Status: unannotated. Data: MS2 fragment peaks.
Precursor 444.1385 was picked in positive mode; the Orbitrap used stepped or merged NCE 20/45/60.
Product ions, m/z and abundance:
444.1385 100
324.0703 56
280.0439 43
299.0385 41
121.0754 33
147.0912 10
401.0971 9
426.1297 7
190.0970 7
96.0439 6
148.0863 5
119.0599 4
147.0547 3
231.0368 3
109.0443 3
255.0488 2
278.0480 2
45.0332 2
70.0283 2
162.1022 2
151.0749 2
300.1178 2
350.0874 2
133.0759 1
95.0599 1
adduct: [M+H]+
precursor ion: C20H17F3N7O2+
fragments: 324.0703 C13H9F3N5O2+; 299.0385 C14H5F2N4O2+; 280.0439 C11H5F3N5O+
formula: C20H16F3N7O2
smiles: c1ccoc1-c1cc(C(F)(F)F)n2nc(C(=O)N3CCN(c4ccccn4)CC3)nc2n1
name: 1-[5-(FURAN-2-YL)-7-(TRIFLUOROMETHYL)-[1,2,4]TRIAZOLO[1,5-A]PYRIMIDINE-2-CARBONYL]-4-(PYRIDIN-2-YL)PIPERAZINE
